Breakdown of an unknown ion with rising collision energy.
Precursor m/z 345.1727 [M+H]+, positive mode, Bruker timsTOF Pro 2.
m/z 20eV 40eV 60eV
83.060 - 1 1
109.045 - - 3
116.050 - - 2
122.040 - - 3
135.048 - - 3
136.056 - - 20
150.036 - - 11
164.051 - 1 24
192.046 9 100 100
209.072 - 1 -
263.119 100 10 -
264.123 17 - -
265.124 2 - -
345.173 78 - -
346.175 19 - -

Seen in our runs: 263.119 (C14H16FN2O2+) tops the low-energy scan, 192.046 (C10H7FNO2+) tops the high-energy scan.
Fragments: 263.119 C14H16FN2O2+; 192.046 C10H7FNO2+; 164.051 C9H7FNO+; 150.036 C8H5FNO+; 136.056 C8H7FN+
Formula: C18H21FN4O2
Smiles: c1c2c(cc(F)c1C(=O)NCC(C)Cn1ccnc1C)NC(=O)CC2
